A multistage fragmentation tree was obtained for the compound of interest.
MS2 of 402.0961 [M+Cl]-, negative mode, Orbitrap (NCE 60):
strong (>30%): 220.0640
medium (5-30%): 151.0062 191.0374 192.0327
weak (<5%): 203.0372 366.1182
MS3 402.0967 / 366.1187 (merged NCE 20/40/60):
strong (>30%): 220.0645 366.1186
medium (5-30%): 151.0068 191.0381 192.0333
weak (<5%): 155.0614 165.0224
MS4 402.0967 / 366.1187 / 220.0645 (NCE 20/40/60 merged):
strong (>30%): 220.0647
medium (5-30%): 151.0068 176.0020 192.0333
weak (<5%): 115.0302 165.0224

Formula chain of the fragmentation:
C18H20Cl2F2N3O-, minus ClH gives C18H19ClF2N3O-, minus C7H8F2O gives C11H11ClN3-
FORMULA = C18H20ClF2N3O
SMILES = O=C(C1CCC(F)(F)CC1)N1CCCC1c1nc2ccc(Cl)cc2[nH]1
